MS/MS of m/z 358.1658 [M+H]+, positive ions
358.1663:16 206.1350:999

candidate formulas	C16H19F4N5 (+2.4 ppm), C11H28N5O4PS (-4.0 ppm), C15H21F2N5O3 (-7.6 ppm), C9H25ClN9O2P (+7.8 ppm), C10H27N7O3S2 (-8.8 ppm); 55 CHNOPSFCl formulas within 10 ppm
formula	C16H19F4N5
groups	tertiary amine; benzene ring; pyrrolidine; trifluoromethyl; aryl fluoride
smiles	CC1(C)C(c2ccccc2F)CCN1Cc1nnnn1CC(F)(F)F
instrument	Bruker timsTOF Pro 2
collision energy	20 eV
ccs	177.9
